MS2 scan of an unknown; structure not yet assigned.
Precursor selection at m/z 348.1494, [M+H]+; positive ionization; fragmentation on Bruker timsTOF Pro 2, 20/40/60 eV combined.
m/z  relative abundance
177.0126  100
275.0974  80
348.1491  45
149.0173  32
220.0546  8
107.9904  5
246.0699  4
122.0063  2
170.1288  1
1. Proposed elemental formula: C16H21N5O2S
2. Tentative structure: Cc1nsc2ncc(C(=O)N3CCN(CC(=O)N(C)C)CC3)cc12
